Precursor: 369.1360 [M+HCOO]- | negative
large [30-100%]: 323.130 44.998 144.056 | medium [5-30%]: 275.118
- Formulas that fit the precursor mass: C10H21FN6O3S (-0.6 ppm), C11H25N4O3PS (-2.2 ppm), C18H17FN4O (-2.6 ppm); 22 CHNOPSFCl formulas within 5 ppm
- Determine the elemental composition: C18H17FN4O
- RDBE: 12
- SMILES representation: Cc1cccc(C(=O)NCCn2cc(-c3ccccc3)nn2)c1F
- MS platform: Orbitrap ID-X
- Collision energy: NCE 15%
